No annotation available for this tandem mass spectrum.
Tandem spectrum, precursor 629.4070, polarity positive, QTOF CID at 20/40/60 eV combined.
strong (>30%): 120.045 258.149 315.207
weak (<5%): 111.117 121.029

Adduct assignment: [2M+H]+
Monoisotopic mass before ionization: 314.1994
Annotated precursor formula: C38H53N4O4+
Annotate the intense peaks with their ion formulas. 315.207 C19H27N2O2+, 258.149 C16H20NO2+, 120.045 C7H6NO+
Suggest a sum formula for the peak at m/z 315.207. C19H27N2O2+
Which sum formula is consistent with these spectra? C19H26N2O2
Total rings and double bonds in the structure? 8
Groups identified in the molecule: amide; benzene ring
SMILES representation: CC1(C)CCCC(C(=O)Nc2ccc(C(=O)NC3CC3)cc2)C1
